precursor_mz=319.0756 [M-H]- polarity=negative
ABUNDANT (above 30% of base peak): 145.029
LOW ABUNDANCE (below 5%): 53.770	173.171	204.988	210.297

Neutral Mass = 320.0831
Formula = C15H16N2O4S
Smiles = COc1ccc(C(=O)NCCc2nc(C(=O)O)cs2)c(C)c1
Instrument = Bruker timsTOF Pro 2
Collision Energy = 60 eV
Ccs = 193.0
